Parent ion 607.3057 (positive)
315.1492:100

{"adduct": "[2M+Na]+", "formula": "C16H21FN2O2", "instrument": "Bruker timsTOF Pro 2", "collision_energy": "20 eV", "ccs": "238.4"}
